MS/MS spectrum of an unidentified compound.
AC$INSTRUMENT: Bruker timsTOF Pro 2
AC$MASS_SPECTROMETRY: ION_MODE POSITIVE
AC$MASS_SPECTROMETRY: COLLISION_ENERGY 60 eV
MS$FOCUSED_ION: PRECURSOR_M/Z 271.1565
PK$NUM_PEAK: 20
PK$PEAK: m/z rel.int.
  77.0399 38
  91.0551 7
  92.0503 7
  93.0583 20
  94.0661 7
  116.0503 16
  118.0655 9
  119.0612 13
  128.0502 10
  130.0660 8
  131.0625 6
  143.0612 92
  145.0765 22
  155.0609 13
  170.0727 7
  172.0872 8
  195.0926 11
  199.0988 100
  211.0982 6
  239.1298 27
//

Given [M+H]+, one obtains M = 271.1565 - 1.0073 = 270.1492 Da.
14 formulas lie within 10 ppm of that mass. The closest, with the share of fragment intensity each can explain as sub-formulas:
C12H19FN4O2 +0.1 ppm, 25%
C15H18N4O +4.3 ppm, 90%
C11H23FO6 +5.0 ppm, 38%
C7H22N6O3S +6.7 ppm, 64%
C10H18F4N4 +9.1 ppm, 30%
Since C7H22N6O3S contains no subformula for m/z 145.0765, and C15H18N4O yields C9H9N2+, the latter is preferred.
Chosen: C15H18N4O. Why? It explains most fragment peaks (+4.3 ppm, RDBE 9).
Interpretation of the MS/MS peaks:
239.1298 C14H15N4+, loss of CH4O
199.0988 C11H11N4+, loss of C4H8O
172.0872 C10H10N3+, loss of C5H9NO
155.0609 C10H7N2+, loss of C5H12N2O
145.0765 C9H9N2+, loss of C6H10N2O
143.0612 C9H7N2+, loss of C6H12N2O
119.0612 C7H7N2+, loss of C8H12N2O
93.0583 C6H7N+, loss of C9H12N3O
77.0399 C6H5+, loss of C9H14N4O; phenyl
Each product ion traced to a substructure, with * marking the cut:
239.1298 *C1CCN(c2cc(Nc3ccccc3)ncn2)C1
172.0872 *c1cc(Nc2ccccc2)ncn1
93.0583 *Nc1ccccc1
77.0399 *c1ccccc1
The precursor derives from {1-[6-(phenylamino)pyrimidin-4-yl]pyrrolidin-3-yl}methanol (C15H18N4O), SMILES OCC1CCN(c2cc(Nc3ccccc3)ncn2)C1.
